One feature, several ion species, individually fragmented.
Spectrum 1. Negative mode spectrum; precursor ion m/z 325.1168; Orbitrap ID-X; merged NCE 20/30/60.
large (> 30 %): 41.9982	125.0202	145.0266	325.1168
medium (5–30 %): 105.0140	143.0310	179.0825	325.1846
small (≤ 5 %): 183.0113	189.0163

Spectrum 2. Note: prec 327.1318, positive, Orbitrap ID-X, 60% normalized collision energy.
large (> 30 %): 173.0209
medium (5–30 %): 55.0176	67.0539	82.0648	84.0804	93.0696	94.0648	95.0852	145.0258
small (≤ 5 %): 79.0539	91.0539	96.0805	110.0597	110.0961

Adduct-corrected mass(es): 326.1241 from 325.1168 as [M-H]-, 326.1245 from 327.1318 as [M+H]+.
Formula	C16H17F3N2O2
Fragments	from the [M-H]- precursor, 179.0825 C9H11N2O2-; 145.0266 C7H4F3-; 125.0202 C7H3F2-; 105.0140 C7H2F-; 41.9982 CNO-
Smiles	O=C1CCC(NC(=O)c2cccc(C(F)F)c2F)C2(CCC2)N1
